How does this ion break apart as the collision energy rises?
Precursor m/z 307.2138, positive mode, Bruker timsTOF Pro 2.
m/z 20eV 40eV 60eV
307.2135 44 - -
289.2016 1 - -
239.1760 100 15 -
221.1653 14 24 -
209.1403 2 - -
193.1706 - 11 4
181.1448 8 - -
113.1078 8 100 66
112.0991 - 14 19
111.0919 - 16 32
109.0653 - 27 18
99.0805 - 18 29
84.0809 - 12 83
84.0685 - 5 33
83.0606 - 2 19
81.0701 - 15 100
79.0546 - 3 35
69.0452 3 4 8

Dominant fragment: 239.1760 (C13H23N2O2+) at low energy, 81.0701 (C6H9+) at high energy.
PRECURSOR_TYPE:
[M+H]+
Formula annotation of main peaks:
239.1760 C13H23N2O2+, 221.1653 C13H21N2O+, 193.1706 C12H21N2+, 113.1078 C6H13N2+, 112.0991 C6H12N2+, 111.0919 C6H11N2+, 109.0653 C7H9O+, 99.0805 C6H11O+
Which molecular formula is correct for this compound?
C16H26N4O2
Top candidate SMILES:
CCN1CCN(C(=O)C2(O)CCCCC2)CC1c1ncc[nH]1
